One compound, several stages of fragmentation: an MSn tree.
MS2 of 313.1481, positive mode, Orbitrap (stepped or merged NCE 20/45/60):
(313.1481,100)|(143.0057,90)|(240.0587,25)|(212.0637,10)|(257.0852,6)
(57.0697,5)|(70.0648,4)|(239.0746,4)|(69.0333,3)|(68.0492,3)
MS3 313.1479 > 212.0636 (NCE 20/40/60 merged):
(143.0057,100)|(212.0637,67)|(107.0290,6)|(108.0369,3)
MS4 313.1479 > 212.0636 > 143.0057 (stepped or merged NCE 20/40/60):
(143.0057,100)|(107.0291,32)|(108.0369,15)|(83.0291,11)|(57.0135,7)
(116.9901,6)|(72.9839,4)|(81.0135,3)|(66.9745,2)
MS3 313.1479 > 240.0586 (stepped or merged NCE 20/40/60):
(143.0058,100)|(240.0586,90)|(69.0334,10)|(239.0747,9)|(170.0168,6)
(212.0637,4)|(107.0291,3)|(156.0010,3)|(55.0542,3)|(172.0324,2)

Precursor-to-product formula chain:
C16H23ClFN2O+ -(C5H11NO)-> C11H12ClFN+ -(C4H7N)-> C7H5ClF+
C16H23ClFN2O+ -(C4H11N)-> C12H12ClFNO+
adduct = [M+H]+
formula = C16H22ClFN2O
smiles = C1(C(=O)NC(C)(C)C)CCN(Cc2c(F)cccc2Cl)C1
